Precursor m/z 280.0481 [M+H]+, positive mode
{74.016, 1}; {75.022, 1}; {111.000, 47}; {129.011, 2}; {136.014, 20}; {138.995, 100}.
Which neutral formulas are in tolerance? C12H10ClN3O3 (-0.9 ppm), C10H14FNO3S2 (+3.3 ppm), C9H11ClFN3O4 (-5.0 ppm), C12H13Cl2F2N (+5.4 ppm), C10H9ClF3N3O (+7.9 ppm); 42 CHNOPSFCl formulas within 10 ppm
Molecular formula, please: C12H10ClN3O3
Structure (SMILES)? COC(=O)c1n[nH]cc1NC(=O)c1ccccc1Cl
Instrument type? Bruker timsTOF Pro 2
CE: 40 eV
CCS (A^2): 240.8
